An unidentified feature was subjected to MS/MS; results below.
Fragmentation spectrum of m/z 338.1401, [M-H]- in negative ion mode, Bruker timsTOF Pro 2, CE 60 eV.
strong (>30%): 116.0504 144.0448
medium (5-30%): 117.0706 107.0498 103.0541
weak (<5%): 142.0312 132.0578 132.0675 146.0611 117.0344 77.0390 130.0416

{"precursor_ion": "C20H20NO4-", "formula": "C20H21NO4", "smiles": "COc1cccc(C(C)(CC(=O)O)NC(=O)C2Cc3ccccc32)c1"}
